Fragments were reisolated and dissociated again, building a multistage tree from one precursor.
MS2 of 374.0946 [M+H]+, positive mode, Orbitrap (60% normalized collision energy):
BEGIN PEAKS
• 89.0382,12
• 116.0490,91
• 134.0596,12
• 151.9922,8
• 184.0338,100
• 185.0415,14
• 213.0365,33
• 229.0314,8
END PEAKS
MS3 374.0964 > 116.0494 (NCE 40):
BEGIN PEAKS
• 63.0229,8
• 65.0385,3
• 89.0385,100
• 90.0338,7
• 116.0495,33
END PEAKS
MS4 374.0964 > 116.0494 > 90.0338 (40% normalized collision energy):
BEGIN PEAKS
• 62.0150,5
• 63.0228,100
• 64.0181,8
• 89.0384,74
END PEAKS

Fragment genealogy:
C21H16N3O2S+ -(C13H10N2O2S)-> C8H6N+ -(C2H2)-> C6H4N+
FORMULA	C21H15N3O2S
SMILES	N#Cc1ccccc1CN1N=C(c2ccccc2)c2ccccc2S1(=O)=O
